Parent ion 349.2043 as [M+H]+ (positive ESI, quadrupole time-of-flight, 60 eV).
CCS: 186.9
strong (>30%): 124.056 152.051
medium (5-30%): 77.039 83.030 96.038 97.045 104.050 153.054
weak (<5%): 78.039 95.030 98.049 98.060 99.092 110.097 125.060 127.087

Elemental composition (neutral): C18H25FN4O2. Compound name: 3-fluoro-N-[1-(1-methyl-2-oxopyrrolidin-3-yl)piperidin-4-yl]-4-(methylamino)benzamide. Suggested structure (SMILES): Fc1cc(C(=O)NC2CCN(C3CCN(C)C3=O)CC2)ccc1NC.
